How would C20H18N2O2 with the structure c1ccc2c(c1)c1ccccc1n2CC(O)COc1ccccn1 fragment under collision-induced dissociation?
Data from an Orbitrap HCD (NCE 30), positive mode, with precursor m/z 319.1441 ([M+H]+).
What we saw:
301.134:11[C20H17N2O+] 206.097:23[C15H12N+] 180.081:14[C13H10N+] 152.071:100[C8H10NO2+] 134.060:5[C8H8NO+] 108.044:3[C6H6NO+] 96.044:6[C5H6NO+]
